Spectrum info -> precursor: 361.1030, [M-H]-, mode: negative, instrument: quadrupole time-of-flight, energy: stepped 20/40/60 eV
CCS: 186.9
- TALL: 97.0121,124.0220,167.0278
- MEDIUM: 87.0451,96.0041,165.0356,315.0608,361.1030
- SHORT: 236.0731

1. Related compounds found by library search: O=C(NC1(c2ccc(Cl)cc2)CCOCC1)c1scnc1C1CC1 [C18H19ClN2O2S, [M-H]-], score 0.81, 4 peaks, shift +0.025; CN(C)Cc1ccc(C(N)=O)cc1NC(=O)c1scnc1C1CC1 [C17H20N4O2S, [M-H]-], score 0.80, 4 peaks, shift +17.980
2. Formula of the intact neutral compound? C18H19FN2O3S
3. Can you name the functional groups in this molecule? ester; amide; benzene ring; thiazole; aryl fluoride
4. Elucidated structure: CCOC(=O)CC(NC(=O)c1scnc1C1CC1)c1ccc(F)cc1
5. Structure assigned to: ethyl 3-[(4-cyclopropyl-1,3-thiazol-5-yl)formamido]-3-(4-fluorophenyl)propanoate
